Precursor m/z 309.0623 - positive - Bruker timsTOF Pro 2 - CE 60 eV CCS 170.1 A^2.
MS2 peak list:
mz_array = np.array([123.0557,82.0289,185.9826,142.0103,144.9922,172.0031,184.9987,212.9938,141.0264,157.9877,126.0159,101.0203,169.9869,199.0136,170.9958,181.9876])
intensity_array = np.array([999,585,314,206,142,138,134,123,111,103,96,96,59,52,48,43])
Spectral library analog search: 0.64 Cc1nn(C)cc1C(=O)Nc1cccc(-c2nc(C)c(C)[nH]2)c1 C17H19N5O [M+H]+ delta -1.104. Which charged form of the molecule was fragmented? [M+H]+. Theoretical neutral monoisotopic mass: 308.0543. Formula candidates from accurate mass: C10H11F3N4O2S (-1.5 ppm), C7H9F5N4O4 (+2.0 ppm), C13H10F2N4OS (+2.2 ppm), C14H12O8 (+5.9 ppm), C9H16ClF3N2O2S (-7.4 ppm); 71 CHNOPSFCl formulas within 10 ppm. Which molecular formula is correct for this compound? C13H10F2N4OS. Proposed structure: N(C(=O)c1cnn(C)c1C)c1nc2cc(F)c(F)cc2s1.
